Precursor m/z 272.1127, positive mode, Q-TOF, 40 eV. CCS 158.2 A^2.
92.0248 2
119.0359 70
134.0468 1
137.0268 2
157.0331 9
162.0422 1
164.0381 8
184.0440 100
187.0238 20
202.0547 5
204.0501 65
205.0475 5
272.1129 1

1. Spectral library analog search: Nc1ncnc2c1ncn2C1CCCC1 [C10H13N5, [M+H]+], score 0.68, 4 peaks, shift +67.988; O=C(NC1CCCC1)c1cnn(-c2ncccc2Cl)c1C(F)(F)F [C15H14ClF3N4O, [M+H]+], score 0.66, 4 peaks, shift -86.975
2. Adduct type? [M+H]+
3. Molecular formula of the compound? C11H12F3N5
4. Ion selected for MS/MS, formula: C11H13F3N5+
5. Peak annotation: 204.0501 C6H5F3N5+, 184.0440 C6H4F2N5+, 119.0359 C5H3N4+
6. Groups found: imidazole, pyrimidine, trifluoromethyl
7. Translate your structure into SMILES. FC(F)(F)c1nc(NC2CCCC2)c2nc[nH]c2n1
